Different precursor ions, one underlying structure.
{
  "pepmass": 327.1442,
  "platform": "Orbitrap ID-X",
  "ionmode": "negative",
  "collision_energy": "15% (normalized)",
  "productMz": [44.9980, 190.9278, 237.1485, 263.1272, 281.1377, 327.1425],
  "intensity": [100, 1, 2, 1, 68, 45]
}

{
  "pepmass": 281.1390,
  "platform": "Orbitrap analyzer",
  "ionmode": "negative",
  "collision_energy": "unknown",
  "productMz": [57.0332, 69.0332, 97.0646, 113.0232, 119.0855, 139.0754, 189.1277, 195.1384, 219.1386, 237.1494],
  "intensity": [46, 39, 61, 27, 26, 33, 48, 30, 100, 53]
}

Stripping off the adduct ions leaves 282.1460 from 327.1442 as [M+HCOO]-; 282.1463 from 281.1390 as [M-H]-.
Question: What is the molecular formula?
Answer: C15H22O5
Question: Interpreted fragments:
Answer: from the [M+HCOO]- precursor, 281.1377 C15H21O5-, 44.9980 CHO2-
Question: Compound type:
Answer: Terpene lactones
Question: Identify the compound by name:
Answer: Lactarorufin B
Question: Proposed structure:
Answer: C(O)C1(C)CC2C(O)C3=C(CC(C)(O)C2C1)C(=O)OC3
Question: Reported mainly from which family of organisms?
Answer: Russulaceae
